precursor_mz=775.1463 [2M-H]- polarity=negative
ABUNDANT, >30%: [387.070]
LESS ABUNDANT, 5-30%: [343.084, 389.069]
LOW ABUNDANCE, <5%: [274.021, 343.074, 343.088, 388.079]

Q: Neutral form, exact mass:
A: 388.0761
Q: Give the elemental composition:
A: C18H17ClN4O2S
Q: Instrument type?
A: Bruker timsTOF Pro 2
Q: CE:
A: 40 eV
Q: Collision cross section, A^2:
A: 274.6
